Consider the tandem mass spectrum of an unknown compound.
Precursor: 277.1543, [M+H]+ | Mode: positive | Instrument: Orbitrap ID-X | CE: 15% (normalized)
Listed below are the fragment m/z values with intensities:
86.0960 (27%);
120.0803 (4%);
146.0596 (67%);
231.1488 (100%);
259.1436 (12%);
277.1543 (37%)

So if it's [M+H]+, the molecule itself is 277.1543 - 1.0073 = 276.1470 Da.
The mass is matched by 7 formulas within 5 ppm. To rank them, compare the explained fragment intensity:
C15H20N2O3 -1.3 ppm, 100%
C8H17FN8O2 +4.2 ppm, 47%
C8H20N8OS -3.8 ppm, 20%
C13H22F2N2S -0.6 ppm, 15%
C9H21N6O2P +2.4 ppm, 15%
In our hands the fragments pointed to C15H20N2O3: -1.3 ppm, RDBE 7.
With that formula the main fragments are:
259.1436 C15H19N2O2+, loss of water (H2O)
231.1488 C14H19N2O+, loss of formic acid (or H2O + CO) (CH2O2)
146.0596 C9H8NO+, loss of C6H13NO2
120.0803 C8H10N+, loss of C7H11NO3
86.0960 C5H12N+, loss of C10H9NO3; leucine/isoleucine immonium
Fragment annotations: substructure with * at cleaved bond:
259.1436 *C(=O)C(CC(C)C)NC(=O)N1CCc2ccccc21
231.1488 *C(CC(C)C)NC(=O)N1CCc2ccccc21
146.0596 *C(=O)N1CCc2ccccc21
120.0803 *N1CCc2ccccc21
Identified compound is (Indoline-1-carbonyl)-L-leucine; C15H20N2O3; CC(C)CC(NC(=O)N1CCc2ccccc21)C(=O)O
